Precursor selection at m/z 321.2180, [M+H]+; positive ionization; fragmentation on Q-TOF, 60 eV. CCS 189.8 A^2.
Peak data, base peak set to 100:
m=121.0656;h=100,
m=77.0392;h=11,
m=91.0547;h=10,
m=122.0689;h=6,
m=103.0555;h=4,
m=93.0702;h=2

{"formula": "C18H28N2O3", "smiles": "CCCOc1ccc(CNC(=O)C(N)C2CCOCC2)c(C)c1"}
